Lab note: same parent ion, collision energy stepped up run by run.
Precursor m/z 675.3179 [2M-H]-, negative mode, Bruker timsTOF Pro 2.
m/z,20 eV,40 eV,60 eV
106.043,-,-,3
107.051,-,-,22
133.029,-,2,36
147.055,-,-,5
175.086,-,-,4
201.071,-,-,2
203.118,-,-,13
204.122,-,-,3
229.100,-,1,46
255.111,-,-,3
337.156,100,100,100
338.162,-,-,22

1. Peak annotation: 337.156 C20H21N2O3-; 229.100 C13H13N2O2-; 203.118 C12H15N2O-; 133.029 C8H5O2-; 107.051 C7H7O-
2. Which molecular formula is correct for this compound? C20H22N2O3
3. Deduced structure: O=C(Cc1ccccc1O)NCc1cccc(NC(=O)C2CCC2)c1
